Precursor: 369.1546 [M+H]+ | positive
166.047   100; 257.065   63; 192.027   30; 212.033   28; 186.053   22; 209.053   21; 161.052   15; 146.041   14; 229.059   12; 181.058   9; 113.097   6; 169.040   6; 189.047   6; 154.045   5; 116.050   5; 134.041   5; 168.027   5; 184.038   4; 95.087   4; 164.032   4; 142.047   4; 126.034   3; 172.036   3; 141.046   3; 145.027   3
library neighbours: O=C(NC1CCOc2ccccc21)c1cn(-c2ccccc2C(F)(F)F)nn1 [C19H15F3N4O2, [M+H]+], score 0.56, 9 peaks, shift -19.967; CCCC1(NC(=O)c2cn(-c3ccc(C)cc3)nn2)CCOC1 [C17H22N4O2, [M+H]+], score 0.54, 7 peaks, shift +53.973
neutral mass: 368.1460
candidate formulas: C17H19F3N4O2 (+3.6 ppm), C15H24N6OS2 (+5.5 ppm), C14H23F3N4O2S (-5.6 ppm), C12H20ClF3N8 (+5.9 ppm), C18H25ClN2O4 (-8.0 ppm); 87 CHNOPSFCl formulas within 10 ppm
formula: C17H19F3N4O2
smiles: CCC1(NC(=O)c2cn(-c3ccccc3C(F)(F)F)nn2)CCOCC1
instrument: Bruker timsTOF Pro 2
collision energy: stepped 20/40/60 eV
ccs: 182.9
